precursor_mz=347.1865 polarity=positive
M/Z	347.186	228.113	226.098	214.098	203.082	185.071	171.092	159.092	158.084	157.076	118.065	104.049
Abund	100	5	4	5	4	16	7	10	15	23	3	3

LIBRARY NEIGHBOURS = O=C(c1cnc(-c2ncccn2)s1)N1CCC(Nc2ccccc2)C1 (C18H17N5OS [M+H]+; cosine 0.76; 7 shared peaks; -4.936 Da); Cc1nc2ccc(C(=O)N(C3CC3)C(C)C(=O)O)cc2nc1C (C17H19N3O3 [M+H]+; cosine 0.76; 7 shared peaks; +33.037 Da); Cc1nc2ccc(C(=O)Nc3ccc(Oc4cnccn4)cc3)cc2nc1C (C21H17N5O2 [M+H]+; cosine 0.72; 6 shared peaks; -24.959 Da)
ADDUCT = [M+H]+
CANDIDATE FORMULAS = C21H22N4O (-0.4 ppm), C11H20F2N10O (+0.8 ppm), C11H28F2N6S2 (+2.1 ppm), C14H19FN10 (+4.1 ppm); 23 CHNOPSFCl formulas within 5 ppm
FORMULA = C21H22N4O
FRAGMENTS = 228.113 C13H14N3O+; 226.098 C13H12N3O+; 214.098 C12H12N3O+; 185.071 C11H9N2O+; 171.092 C11H11N2+; 159.092 C10H11N2+; 158.084 C10H10N2+; 157.076 C10H9N2+
GROUPS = amide, aniline nitrogen, benzene ring, pyridine, piperazine
SMILES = Cn1cc(-c2ccncc2)cc1C(=O)N1CCN(c2ccccc2)CC1
INSTRUMENT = Orbitrap ID-X
COLLISION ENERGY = NCE 20/60/75 merged
